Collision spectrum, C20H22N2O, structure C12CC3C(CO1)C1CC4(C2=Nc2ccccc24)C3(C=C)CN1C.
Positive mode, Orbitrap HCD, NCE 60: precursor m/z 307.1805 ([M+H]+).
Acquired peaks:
307.1802 100 C20H23N2O+
70.0648 49
220.1118 44 C16H14N+
180.0804 34 C13H10N+
44.0493 33 C2H6N+
181.0883 28 C13H11N+
238.1223 25 C16H16NO+
167.0726 25 C12H9N+
205.0884 23 C15H11N+
246.1274 22 C18H16N+
197.0832 21 C13H11NO+
204.0805 20 C15H10N+
194.0961 18 C14H12N+
130.0648 17
218.0963 17 C16H12N+
168.0804 16 C12H10N+
